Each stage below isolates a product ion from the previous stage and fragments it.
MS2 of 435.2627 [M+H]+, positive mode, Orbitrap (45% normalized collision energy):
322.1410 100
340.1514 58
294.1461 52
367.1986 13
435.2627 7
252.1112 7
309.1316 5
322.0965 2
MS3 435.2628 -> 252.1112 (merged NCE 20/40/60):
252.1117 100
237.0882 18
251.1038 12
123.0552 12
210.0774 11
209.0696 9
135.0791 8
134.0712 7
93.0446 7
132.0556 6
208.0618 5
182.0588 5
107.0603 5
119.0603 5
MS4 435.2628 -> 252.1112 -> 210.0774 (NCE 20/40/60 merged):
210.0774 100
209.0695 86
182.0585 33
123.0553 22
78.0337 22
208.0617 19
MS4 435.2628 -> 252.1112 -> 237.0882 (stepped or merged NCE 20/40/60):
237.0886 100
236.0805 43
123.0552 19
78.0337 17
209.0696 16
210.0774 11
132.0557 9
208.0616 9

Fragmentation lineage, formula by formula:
C23H31N8O+ -(C10H19N2O)-> C13H12N6+ -(C2H4N)-> C11H8N5+
C23H31N8O+ -(C10H19N2O)-> C13H12N6+ -(CH3)-> C12H9N6+
Question: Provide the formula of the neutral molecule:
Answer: C23H30N8O
Question: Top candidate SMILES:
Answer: CN(C)C(=O)c1cc2cnc(Nc3ccc(N4CCNCC4)cn3)nc2n1C1CCCC1
Question: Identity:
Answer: Ribociclib
